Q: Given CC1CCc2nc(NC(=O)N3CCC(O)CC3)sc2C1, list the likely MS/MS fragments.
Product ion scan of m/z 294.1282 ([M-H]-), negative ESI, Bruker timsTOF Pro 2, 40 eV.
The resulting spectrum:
strong (>30%): 150.997 167.065 294.128
medium (5-30%): 138.038 165.048 166.055 168.076
weak (<5%): 133.067
